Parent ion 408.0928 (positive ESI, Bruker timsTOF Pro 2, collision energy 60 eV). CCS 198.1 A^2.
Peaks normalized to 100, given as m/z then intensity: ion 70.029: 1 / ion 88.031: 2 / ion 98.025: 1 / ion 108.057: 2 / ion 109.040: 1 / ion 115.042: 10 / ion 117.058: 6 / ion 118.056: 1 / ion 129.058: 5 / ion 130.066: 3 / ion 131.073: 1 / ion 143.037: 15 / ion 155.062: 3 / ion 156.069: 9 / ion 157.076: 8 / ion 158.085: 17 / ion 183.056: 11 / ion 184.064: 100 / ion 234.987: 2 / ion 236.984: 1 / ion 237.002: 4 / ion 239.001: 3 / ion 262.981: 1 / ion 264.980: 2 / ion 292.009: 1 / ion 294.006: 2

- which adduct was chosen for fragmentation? [M+H]+
- Top-ranked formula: C18H22BrN3O3
- Report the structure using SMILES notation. Cc1cc(C(=O)NCCC(=O)OC(C)(C)C)nn1-c1ccc(Br)cc1
